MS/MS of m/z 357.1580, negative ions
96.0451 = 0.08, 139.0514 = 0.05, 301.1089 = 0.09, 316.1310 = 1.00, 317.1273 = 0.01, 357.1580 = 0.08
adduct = [M-H]-
neutral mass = 358.1641
candidate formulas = C14H29F2N2O2PS (-0.7 ppm), C18H22N4O4 (+3.3 ppm), C20H26ClF3 (-6.2 ppm), C11H27FN6O2S2 (+8.9 ppm), C16H22N8S (-9.9 ppm); 65 CHNOPSFCl formulas within 10 ppm
formula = C18H22N4O4
fragments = 316.1310 C16H18N3O4-; 139.0514 C6H7N2O2-; 96.0451 C5H6NO-
neutral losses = C2H3N (acetonitrile) to 316.1310
smiles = COc1ccc(C2OCCC2NC(=O)Nc2c(C)noc2C2CC2)cn1
instrument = Bruker timsTOF Pro 2
collision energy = 20 eV
ccs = 200.7
